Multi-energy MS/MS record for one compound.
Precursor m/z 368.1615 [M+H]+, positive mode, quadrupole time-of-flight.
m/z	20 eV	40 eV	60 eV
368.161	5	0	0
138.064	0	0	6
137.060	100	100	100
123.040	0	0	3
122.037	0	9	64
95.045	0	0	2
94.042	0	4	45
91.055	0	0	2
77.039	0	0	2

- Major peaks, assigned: 137.060 C8H9O2+; 122.037 C5H4N3O+
- What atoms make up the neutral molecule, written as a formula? C20H21N3O4
- Enter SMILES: COc1ccc(CN2CCOC(c3noc(-c4ccccc4)n3)C2)cc1O
